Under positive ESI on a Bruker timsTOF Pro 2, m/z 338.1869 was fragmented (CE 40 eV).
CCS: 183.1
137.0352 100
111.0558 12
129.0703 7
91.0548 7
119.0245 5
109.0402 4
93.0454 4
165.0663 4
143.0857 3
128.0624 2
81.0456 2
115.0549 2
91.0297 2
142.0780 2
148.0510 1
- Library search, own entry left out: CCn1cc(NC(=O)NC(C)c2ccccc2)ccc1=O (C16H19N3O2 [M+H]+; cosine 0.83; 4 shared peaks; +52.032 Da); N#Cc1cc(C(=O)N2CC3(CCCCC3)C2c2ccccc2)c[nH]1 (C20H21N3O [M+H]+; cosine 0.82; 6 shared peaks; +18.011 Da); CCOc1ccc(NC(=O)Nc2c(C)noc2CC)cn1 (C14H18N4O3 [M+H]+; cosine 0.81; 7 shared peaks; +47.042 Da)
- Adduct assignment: [M+H]+
- Determine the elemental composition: C20H23N3O2
- The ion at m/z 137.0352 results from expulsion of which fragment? C14H19N
- Key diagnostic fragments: 91.0548 = benzyl/tropylium
- IHD? 11
- Substructures: urea, benzene ring, pyridine
- Title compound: N-(2-ethoxypyridin-3-yl)-1-phenyl-2-azaspiro[3.3]heptane-2-carboxamide
- Which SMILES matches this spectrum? CCOc1ncccc1NC(=O)N1CC2(CCC2)C1c1ccccc1
